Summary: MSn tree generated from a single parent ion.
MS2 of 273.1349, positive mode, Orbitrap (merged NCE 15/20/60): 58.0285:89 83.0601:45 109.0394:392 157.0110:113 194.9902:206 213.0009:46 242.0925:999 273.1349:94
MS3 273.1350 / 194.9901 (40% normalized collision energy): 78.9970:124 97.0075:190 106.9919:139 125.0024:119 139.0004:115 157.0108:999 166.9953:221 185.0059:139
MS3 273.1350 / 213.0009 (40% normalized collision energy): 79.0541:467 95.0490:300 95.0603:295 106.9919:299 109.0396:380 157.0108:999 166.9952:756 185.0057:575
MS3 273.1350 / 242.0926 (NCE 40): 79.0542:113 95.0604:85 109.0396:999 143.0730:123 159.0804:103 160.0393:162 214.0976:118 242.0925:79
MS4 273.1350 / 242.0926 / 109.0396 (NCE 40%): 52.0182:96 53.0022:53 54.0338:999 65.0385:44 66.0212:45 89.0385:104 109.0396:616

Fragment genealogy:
C14H17N4O2+, minus CH5N gives C13H12N3O2+, minus C8H7NO gives C5H5N2O+
By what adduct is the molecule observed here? [M+H]+. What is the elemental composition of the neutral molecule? C14H16N4O2. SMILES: CNC(=O)c1ccc(C)c(NC(=O)c2ccnn2C)c1.
